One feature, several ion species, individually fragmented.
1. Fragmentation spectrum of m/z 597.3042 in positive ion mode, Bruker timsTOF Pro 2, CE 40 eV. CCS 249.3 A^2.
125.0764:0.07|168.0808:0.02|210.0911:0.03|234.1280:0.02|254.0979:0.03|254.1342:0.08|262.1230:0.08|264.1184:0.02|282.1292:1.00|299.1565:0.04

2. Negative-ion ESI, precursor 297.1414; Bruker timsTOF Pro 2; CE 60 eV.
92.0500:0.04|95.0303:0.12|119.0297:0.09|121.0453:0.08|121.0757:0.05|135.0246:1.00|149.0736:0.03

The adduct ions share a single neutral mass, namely 298.1485 from 597.3042 as [2M+H]+; 298.1487 from 297.1414 as [M-H]-.
- State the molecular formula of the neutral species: C18H19FN2O
- What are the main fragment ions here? from the [2M+H]+ precursor, 282.1292 C18H17FNO+, 262.1230 C18H16NO+, 254.1342 C17H17FN+
- Substance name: N-[3-(aminomethyl)phenyl]-1-(4-fluorophenyl)cyclobutane-1-carboxamide
- Connectivity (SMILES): c1cc(C2(C(=O)Nc3cccc(CN)c3)CCC2)ccc1F
